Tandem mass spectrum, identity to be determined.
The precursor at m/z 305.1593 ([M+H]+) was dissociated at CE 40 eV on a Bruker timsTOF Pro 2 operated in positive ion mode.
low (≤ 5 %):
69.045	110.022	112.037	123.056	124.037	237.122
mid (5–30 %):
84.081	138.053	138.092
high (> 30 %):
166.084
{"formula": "C13H19F3N4O", "smiles": "C1CC(NC(=O)CCn2cccn2)CN(CC(F)(F)F)C1"}
